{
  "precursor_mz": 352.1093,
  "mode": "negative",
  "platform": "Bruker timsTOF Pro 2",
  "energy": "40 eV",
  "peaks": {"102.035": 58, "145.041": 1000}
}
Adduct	[M-H]-
Candidate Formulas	C11H17F6N3O3 (-2.4 ppm), C19H16FN3O3 (-2.8 ppm), C13H24ClN3O4S (-2.9 ppm), C15H20FN5S2 (+6.1 ppm), C9H17F2N9O2S (-8.0 ppm); 84 CHNOPSFCl formulas within 10 ppm
Formula	C19H16FN3O3
Rdbe	13
Smiles	O=C(NC1CCCOc2ccc(F)cc21)c1n[nH]c(=O)c2ccccc12
